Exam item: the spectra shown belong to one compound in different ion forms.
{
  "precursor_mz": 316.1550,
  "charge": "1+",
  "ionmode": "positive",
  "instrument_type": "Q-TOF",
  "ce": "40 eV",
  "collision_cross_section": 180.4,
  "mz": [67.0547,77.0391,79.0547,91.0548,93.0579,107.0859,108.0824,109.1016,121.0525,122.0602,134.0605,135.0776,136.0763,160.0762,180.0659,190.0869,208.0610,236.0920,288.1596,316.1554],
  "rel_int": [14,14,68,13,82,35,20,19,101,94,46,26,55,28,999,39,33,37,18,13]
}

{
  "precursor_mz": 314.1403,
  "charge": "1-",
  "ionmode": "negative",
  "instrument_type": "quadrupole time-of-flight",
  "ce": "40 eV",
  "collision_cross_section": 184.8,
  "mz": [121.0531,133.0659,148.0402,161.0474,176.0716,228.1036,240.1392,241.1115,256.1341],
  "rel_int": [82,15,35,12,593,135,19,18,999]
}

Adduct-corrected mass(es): 315.1477 from 316.1550 as [M+H]+, 315.1476 from 314.1403 as [M-H]-.
- Which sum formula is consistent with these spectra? C18H21NO4
- Peak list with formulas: from the [M+H]+ precursor, 180.0659 C9H10NO3+; 122.0602 C7H8NO+; 121.0525 C7H7NO+; 93.0579 C6H7N+; 79.0547 C6H7+
- SMILES: Cc1cc(OCC(=O)O)ccc1NC(=O)C1CC2C=CC1CC2
